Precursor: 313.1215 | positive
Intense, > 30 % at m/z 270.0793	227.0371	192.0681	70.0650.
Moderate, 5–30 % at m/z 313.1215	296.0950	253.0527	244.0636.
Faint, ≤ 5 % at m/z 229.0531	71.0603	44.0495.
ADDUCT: [M+H]+
FORMULA: C17H17ClN4
PRECURSOR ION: C17H18ClN4+
CLASS: Benzodiazepines / Dibenzodiazepines
GROUPS: secondary amine, aniline nitrogen, benzene ring, piperazine, aryl chloride
NAME: N-Desmethylclozapine
SMILES: Clc1ccc2c(c1)N=C(N1CCNCC1)c1ccccc1N2
INSTRUMENT: Orbitrap ID-X
COLLISION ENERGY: 45% (normalized)
